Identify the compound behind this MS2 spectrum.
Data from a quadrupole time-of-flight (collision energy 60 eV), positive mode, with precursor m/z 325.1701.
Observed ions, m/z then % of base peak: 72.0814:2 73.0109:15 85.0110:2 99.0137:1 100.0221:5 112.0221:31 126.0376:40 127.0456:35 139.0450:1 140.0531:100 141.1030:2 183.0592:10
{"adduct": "[M+H]+", "formula": "C15H24N4O2S", "smiles": "CCN1CCCN(C(=O)NCC(C)c2ncc(C)s2)CC1=O"}
